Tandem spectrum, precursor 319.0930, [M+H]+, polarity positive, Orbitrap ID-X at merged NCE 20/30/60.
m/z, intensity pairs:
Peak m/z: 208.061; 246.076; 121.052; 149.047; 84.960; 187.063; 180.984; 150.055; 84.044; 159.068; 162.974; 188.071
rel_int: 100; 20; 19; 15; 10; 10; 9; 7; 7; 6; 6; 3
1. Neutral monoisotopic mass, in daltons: 318.0852
2. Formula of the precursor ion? C15H15N2O6+
3. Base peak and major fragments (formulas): 246.076 C13H12NO4+; 208.061 C10H10NO4+; 187.063 C11H9NO2+; 149.047 C8H7NO2+; 121.052 C7H7NO+
4. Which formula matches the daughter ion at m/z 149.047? C8H7NO2+
5. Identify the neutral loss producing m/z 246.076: C2H3NO2
6. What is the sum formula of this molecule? C15H14N2O6
7. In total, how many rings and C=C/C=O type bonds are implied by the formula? 10
8. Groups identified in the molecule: carboxylic acid, lactam, imide, benzene ring
9. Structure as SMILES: O=C(O)COc1cccc2c1CN(C1CCC(=O)NC1=O)C2=O
